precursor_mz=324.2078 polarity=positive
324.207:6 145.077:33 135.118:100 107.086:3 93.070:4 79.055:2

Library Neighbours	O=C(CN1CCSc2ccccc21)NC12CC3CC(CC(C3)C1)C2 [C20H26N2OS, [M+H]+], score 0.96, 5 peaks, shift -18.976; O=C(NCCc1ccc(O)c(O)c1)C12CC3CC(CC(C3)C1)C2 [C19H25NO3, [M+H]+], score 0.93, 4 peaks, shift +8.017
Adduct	[M+H]+
Candidate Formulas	C20H25N3O (+2.4 ppm), C17H29N3OS (-8.1 ppm), C14H30ClN3O3 (+9.1 ppm); 16 CHNOPSFCl formulas within 10 ppm
Formula	C20H25N3O
Fragments	145.077 C9H9N2+; 135.118 C10H15+; 107.086 C8H11+; 93.070 C7H9+
Smiles	c12ccccc1nc(C(C)NC(=O)C13CC4CC(CC(C4)C1)C3)[nH]2
Instrument	Bruker timsTOF Pro 2
Collision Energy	40 eV
Ccs	184.9
